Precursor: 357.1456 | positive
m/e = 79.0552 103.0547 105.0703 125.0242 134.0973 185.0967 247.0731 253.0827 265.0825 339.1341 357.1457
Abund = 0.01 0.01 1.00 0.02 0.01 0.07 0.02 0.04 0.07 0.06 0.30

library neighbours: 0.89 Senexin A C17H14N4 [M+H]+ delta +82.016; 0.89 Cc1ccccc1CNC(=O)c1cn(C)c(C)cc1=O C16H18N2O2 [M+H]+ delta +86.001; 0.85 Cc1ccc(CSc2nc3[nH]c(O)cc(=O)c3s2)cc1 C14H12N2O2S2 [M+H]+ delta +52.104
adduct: [M+H]+
neutral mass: 356.1372
formula: C19H20N2O5
precursor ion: C19H21N2O5+
fragments: 339.1341 C19H19N2O4+; 265.0825 C12H13N2O5+; 253.0827 C11H13N2O5+; 105.0703 C8H9+
groups: carboxylic acid, amide, lactam, benzene ring, furan
smiles: Cc1ccc(CN2CC(C(=O)NCc3ccc(C(=O)O)o3)CC2=O)cc1
instrument: Bruker timsTOF Pro 2
collision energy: 20 eV
ccs: 179.4
